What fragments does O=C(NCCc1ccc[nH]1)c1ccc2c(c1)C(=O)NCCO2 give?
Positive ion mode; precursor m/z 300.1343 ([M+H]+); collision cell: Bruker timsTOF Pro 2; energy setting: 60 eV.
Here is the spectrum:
94.0657 100 C6H8N+
147.0085 45 C8H3O3+
79.0182 21
77.0386 15 C6H5+
93.0580 13 C6H7N+
119.0133 12 C7H3O2+
91.0196 8 C6H3O+
67.0550 7
106.0662 5 C7H8N+
92.0493 4 C6H6N+
162.0548 3 C9H8NO2+
78.0337 3 C5H4N+
